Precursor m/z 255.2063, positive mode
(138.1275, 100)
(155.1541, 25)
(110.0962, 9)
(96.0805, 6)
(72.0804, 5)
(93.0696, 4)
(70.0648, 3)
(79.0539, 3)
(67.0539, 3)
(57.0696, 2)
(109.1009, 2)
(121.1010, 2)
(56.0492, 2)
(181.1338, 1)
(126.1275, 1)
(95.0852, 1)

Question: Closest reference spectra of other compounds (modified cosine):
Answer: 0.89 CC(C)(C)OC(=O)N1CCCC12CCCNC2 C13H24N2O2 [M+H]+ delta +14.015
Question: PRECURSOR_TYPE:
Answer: [M+H]+
Question: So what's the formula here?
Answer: C14H26N2O2
Question: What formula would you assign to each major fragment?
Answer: 155.1541 C9H19N2+, 138.1275 C9H16N+, 110.0962 C7H12N+, 96.0805 C6H10N+, 93.0696 C7H9+, 79.0539 C6H7+, 72.0804 C4H10N+, 70.0648 C4H8N+
Question: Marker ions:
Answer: 57.0696 = butyl cation
Question: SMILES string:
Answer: CC(C)(C)OC(=O)N1CCCCC12CCCNC2
Question: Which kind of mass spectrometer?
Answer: Orbitrap ID-X
Question: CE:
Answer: 60% (normalized)
